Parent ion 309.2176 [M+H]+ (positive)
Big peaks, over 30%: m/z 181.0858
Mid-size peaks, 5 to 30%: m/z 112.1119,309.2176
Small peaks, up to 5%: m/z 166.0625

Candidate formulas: C17H28N2O3 (+1.1 ppm), C10H28N8OS (-1.2 ppm), C15H30F2N2S (+1.8 ppm), C11H29N6O2P (+4.4 ppm); 8 CHNOPSFCl formulas within 5 ppm
Molecular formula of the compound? C17H28N2O3
Give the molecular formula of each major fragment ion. 181.0858 C10H13O3+, 166.0625 C9H10O3+, 112.1119 C7H14N+
Which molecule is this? 1-(1-ethylpyrrolidin-2-yl)-N-(2,3,4-trimethoxybenzyl)methanamine
Propose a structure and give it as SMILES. CCN1CCCC1CNCc1ccc(OC)c(OC)c1OC
Instrument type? Orbitrap ID-X
Which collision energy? 20% (normalized)
